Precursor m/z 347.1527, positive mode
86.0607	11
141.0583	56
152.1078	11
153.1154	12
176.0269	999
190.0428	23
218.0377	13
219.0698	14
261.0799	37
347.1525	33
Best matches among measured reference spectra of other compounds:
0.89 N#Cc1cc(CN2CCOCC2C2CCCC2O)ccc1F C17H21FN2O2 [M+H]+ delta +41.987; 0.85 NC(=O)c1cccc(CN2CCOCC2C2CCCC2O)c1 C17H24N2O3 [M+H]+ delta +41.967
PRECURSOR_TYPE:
[M+H]+
Calculate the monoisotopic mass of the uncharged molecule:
346.1448
Possible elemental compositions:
C19H23ClN2O2 (+1.8 ppm), C9H24ClFN8OS (-3.5 ppm), C14H25F3O4S (+8.3 ppm), C14H21ClF2N6 (-8.7 ppm), C15H19ClN8 (+9.5 ppm); 72 CHNOPSFCl formulas within 10 ppm
Proposed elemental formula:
C19H23ClN2O2
Assign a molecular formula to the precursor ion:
C19H24ClN2O2+
What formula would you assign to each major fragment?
261.0799 C14H14ClN2O+; 176.0269 C10H7ClN+; 141.0583 C10H7N+
Translate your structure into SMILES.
OC1CCCC1C1COCCN1Cc1cc(Cl)cc2cccnc12
Compound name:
2-{4-[(6-chloroquinolin-8-yl)methyl]morpholin-3-yl}cyclopentan-1-ol
Instrument:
Bruker timsTOF Pro 2
Collision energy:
40 eV
CCS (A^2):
178.1
